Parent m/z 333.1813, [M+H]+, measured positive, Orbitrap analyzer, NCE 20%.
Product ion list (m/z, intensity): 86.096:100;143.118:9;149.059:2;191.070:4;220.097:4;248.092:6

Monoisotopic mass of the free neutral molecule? 332.1736. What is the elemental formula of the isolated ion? C18H25N2O4+. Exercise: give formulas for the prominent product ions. 248.092 C13H14NO4+, 220.097 C12H14NO3+, 191.070 C11H11O3+, 143.118 C7H15N2O+, 86.096 C5H12N+. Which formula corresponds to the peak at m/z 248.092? C13H14NO4+. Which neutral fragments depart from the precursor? C5H11N (piperidine) to 248.092. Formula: C18H24N2O4. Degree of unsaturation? 8. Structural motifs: amide, benzene ring, piperidine. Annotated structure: O1CCOc2cc(CCC(=O)NCC(=O)N3CCCCC3)ccc21.
